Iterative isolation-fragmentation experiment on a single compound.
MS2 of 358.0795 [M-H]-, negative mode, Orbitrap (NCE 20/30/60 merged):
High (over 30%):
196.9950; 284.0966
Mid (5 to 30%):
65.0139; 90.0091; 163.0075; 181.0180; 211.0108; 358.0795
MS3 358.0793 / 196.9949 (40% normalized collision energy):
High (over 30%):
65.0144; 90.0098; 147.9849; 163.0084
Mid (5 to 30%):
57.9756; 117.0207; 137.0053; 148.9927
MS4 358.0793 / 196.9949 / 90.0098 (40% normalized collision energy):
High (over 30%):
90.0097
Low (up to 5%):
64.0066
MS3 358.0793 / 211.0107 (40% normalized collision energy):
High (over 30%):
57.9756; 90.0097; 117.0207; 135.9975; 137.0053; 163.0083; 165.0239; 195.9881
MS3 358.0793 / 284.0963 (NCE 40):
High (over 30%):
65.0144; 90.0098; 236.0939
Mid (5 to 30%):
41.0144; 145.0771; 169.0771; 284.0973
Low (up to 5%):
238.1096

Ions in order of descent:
C16H16N5OS2-, minus C10H11NO gives C6H5N4S2-
C16H16N5OS2-, minus C9H9NO gives C7H7N4S2-
C16H16N5OS2-, minus C2H2OS gives C14H14N5S-
FORMULA: C16H17N5OS2
SMILES: CSc1nc(N)nc(SCC(=O)Nc2c(C)cccc2C)c1C#N
